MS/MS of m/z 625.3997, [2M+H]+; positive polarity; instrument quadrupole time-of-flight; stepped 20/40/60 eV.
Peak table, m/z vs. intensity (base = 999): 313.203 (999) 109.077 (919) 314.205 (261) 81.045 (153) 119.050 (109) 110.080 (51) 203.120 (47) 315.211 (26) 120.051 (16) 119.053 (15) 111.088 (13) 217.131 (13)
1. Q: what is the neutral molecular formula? C18H24N4O
2. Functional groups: amide, tertiary amine, benzene ring, piperazine, pyrazole
3. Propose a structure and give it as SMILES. CCn1nccc1CN1CCN(C(=O)c2ccc(C)cc2)CC1
